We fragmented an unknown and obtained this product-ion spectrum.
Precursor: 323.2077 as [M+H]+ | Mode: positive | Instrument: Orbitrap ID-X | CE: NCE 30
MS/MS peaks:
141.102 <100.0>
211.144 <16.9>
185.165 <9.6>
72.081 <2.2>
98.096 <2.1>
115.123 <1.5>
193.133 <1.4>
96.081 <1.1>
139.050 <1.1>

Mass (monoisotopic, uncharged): 322.2005. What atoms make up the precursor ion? C16H27N4O3+. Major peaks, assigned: 211.144 C11H19N2O2+, 185.165 C10H21N2O+, 141.102 C7H13N2O+. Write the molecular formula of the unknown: C16H26N4O3. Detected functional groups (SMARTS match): amide, urea, piperidine. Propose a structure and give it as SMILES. C(=O)(Nc1c(C)noc1C)N1CCCC(CNC(=O)C(C)C)C1.
